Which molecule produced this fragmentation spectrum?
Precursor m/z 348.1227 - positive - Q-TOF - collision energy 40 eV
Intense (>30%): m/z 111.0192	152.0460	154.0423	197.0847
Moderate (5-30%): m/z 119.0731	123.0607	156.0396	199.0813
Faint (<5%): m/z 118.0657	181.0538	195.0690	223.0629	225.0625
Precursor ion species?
[M+H]+
Molecular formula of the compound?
C16H18ClN5O2
Deduced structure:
COc1cc(NC(=O)N2CCN(c3ccccc3Cl)CC2)ncn1
Identity:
4-(2-chlorophenyl)-N-(6-methoxypyrimidin-4-yl)piperazine-1-carboxamide
